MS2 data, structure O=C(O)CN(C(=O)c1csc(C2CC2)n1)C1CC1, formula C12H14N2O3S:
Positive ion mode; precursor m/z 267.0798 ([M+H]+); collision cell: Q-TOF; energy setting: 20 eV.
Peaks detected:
# m/z | 相対強度 | 帰属
70.065 | 7 | C4H8N+
152.017 | 100 | C7H6NOS+
170.028 | 12 | 
267.079 | 5 | C12H15N2O3S+
CCS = 158.6
